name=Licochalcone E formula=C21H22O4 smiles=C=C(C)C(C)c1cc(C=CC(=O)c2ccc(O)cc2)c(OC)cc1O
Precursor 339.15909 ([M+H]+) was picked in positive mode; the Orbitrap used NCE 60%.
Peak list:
65.03827 7% C5H5+
69.06953 3% C5H9+
107.04878 7% C7H7O+
111.04368 9%
121.02805 100% C7H5O2+
